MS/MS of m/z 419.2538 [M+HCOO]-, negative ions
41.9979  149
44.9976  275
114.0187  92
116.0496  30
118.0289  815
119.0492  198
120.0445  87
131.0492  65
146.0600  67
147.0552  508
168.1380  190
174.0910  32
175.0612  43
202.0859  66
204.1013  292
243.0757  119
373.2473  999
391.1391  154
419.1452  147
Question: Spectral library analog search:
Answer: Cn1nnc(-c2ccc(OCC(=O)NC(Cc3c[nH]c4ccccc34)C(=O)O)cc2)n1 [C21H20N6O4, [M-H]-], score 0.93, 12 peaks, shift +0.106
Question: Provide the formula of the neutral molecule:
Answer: C22H34N2O3
Question: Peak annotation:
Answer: 373.2473 C22H33N2O3-, 204.1013 C12H14NO2-, 202.0859 C12H12NO2-, 174.0910 C11H12NO-, 168.1380 C10H18NO-, 146.0600 C9H8NO-, 131.0492 C9H7O-, 41.9979 CNO-
Question: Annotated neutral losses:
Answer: CH2O2 (formic acid from the adduct) to 373.2473
Question: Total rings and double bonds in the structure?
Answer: 7
Question: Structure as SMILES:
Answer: CC(CO)NC(=O)C(Cc1ccccc1)NC(=O)C1CCC(C(C)C)CC1
Question: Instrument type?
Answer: Orbitrap ID-X
Question: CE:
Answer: merged NCE 15/20/60
